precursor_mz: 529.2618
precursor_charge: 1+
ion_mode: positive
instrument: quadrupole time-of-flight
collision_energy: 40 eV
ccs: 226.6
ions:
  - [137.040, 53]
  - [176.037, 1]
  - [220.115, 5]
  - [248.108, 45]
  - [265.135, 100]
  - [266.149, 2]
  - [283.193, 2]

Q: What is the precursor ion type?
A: [2M+H]+
Q: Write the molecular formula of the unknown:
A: C14H17FN2O2
Q: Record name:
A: (3S,4S)-1-(3-fluoro-5-methylbenzoyl)-4-methylpyrrolidine-3-carboxamide
Q: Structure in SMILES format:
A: Cc1cc(F)cc(C(=O)N2CC(C)C(C(N)=O)C2)c1
